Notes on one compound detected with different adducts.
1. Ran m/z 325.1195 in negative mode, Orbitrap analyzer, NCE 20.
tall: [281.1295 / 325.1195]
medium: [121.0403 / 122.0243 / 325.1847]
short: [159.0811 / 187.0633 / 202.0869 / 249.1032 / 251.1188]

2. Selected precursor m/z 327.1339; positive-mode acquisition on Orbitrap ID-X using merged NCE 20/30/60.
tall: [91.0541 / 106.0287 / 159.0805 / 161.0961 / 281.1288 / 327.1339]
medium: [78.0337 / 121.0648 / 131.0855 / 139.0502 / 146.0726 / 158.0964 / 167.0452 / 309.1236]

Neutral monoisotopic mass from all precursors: 326.1268 from 325.1195 as [M-H]-; 326.1266 from 327.1339 as [M+H]+.
Formula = C18H18N2O4
Fragments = from the [M+H]+ precursor, 281.1288 C17H17N2O2+, 161.0961 C11H13O+, 159.0805 C11H11O+, 106.0287 C6H4NO+, 91.0541 C7H7+
Smiles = COc1ccc(C(NC(=O)c2cc(C(=O)O)ccn2)C2CC2)cc1
